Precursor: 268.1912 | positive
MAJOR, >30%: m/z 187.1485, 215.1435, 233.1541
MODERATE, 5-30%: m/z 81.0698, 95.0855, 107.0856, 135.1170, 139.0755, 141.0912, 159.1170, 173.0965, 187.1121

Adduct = [M+NH4]+
Neutral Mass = 250.1569
Formula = C15H22O3
Fragments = 233.1541 C15H21O2+; 215.1435 C15H19O+; 187.1485 C14H19+; 187.1121 C13H15O+; 173.0965 C12H13O+; 159.1170 C12H15+; 95.0855 C7H11+; 81.0698 C6H9+
Class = Prenol lipids / Terpene lactones
Smiles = C=CC(C)(O)CCC=C(C)C1CC=C(C)C(=O)O1
Instrument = Orbitrap ID-X
Collision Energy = 15% (normalized)
